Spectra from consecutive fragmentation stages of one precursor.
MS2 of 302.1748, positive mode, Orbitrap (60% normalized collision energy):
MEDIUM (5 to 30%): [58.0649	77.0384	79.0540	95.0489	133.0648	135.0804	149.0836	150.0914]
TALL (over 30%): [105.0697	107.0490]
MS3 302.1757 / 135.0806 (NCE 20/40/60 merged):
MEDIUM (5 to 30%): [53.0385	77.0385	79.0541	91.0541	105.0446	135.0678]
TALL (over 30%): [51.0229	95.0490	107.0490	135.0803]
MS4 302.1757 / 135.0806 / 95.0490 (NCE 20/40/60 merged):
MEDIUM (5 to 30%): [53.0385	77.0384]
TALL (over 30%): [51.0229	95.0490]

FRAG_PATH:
C18H24NO3+, minus C9H13NO2 gives C9H11O+, minus C3H4 gives C6H7O+
Which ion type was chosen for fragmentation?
[M+H]+
From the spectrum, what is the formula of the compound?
C18H23NO3
What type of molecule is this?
Benzenoids > Benzene and substituted derivatives > Phenylpropanes
SMILES:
C(C)(COc1ccccc1)NC(C)C(O)c1ccc(O)cc1
What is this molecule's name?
isoxsuprine
